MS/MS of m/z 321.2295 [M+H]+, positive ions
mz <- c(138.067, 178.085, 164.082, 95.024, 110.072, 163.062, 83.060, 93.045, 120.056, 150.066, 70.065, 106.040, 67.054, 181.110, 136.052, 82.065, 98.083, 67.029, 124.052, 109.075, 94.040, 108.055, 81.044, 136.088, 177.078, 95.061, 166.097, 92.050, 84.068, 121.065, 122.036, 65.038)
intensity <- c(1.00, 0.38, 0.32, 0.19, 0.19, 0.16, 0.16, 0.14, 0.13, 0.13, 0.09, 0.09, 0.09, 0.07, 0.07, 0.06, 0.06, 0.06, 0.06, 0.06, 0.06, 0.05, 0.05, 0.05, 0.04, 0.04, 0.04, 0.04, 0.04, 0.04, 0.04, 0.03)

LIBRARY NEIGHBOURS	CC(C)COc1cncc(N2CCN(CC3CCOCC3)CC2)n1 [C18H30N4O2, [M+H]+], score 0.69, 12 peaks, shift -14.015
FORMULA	C17H28N4O2
FRAGMENTS	164.082 C8H10N3O+, 150.066 C7H8N3O+, 138.067 C6H8N3O+, 120.056 C6H6N3+, 110.072 C5H8N3+, 95.024 C4H3N2O+, 93.045 C5H5N2+, 83.060 C4H7N2+
SMILES	CC(C)COc1cncc(N2CCN(C3CCOCC3)CC2)n1
NAME	2-(2-methylpropoxy)-6-[4-(oxan-4-yl)piperazin-1-yl]pyrazine
INSTRUMENT	Bruker timsTOF Pro 2
COLLISION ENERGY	60 eV
CCS	182.0
